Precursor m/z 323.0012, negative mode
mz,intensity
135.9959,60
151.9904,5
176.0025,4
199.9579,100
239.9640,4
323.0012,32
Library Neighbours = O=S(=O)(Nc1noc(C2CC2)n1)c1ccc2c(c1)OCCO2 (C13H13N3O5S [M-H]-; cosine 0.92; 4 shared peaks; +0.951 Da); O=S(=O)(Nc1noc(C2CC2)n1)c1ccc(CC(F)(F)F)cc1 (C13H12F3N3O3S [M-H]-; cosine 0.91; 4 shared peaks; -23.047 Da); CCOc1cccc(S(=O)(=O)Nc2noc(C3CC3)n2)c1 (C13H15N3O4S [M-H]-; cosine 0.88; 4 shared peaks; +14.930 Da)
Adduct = [M-H]-
Neutral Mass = 324.0084
Formula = C12H9ClN4O3S
Fragments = 239.9640 C8H3ClN3O2S-; 199.9579 C7H3ClNO2S-; 135.9959 C7H3ClN-
Smiles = n1c(NS(=O)(=O)c2ccc(C#N)cc2Cl)noc1C1CC1
Instrument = Bruker timsTOF Pro 2
Collision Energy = 20/40/60 eV combined
Ccs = 178.8
